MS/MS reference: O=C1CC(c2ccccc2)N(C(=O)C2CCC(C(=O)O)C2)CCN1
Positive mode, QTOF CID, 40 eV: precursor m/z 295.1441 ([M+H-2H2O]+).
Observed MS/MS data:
{"ions": [[277.133,0.03],[177.070,0.02],[176.071,1.00,"C10H10NO2+"],[148.076,0.91,"C9H10NO+"],[133.051,0.04,"C8H7NO+"],[120.082,0.24,"C8H10N+"],[120.044,0.12,"C7H6NO+"],[118.064,0.03,"C8H8N+"],[103.056,0.02,"C8H7+"],[94.064,0.03,"C6H8N+"],[93.069,0.04,"C7H9+"],[93.035,0.04,"C6H5O+"],[92.050,0.15,"C6H6N+"],[65.039,0.04,"C5H5+"]]}
Ion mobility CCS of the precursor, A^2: 176.9
